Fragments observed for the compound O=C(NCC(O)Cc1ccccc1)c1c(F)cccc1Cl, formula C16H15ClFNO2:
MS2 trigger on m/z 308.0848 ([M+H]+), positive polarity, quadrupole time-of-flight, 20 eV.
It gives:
91.0548:34 117.0704:999[C9H9+] 156.9857:775[C7H3ClFO+] 174.0122:135[C7H6ClFNO+] 186.0119:142[C8H6ClFNO+] 290.0750:458[C16H14ClFNO+] 308.0852:28[C16H16ClFNO2+]
